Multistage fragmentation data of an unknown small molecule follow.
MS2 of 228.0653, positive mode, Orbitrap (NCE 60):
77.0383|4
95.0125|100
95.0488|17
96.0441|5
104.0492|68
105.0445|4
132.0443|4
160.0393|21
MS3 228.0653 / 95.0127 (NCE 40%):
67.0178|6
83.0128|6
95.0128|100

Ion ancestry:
C13H10NO3+, minus C8H7NO gives C5H3O2+
1. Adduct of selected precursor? [M+H-H2O]+
2. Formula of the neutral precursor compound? C13H11NO4
3. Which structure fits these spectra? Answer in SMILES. c1cc(C)c(NC(=O)c2ccco2)c(C(=O)O)c1
